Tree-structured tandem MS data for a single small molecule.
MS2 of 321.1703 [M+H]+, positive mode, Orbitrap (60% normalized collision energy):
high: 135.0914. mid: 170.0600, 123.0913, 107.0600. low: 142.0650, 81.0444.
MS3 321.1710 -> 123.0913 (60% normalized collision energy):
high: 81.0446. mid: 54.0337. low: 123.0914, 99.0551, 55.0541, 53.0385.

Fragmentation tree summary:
C19H21N4O+ -(C12H10N2O)-> C7H11N2+
1. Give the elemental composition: C19H20N4O
2. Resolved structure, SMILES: O=C(NCc1cnn2c1CCCC2)c1ccc(-n2cccc2)cc1
